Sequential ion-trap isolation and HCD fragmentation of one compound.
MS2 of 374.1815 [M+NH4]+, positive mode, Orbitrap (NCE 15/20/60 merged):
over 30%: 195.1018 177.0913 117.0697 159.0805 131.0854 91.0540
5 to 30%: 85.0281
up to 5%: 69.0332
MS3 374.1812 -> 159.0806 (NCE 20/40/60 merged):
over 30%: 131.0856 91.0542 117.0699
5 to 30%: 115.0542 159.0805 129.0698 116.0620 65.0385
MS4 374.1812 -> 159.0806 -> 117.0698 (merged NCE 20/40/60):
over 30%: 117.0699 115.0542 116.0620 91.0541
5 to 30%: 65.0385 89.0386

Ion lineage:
C17H28NO8+ -(C6H17NO7)-> C11H11O+ -(C2H2O)-> C9H9+
What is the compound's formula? C17H24O8
Which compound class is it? Lipids and lipid-like molecules > Fatty Acyls > Fatty acyl glycosides
Best-matching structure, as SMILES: O=C(O)CC(CCc1ccccc1)OC1OC(CO)C(O)C(O)C1O
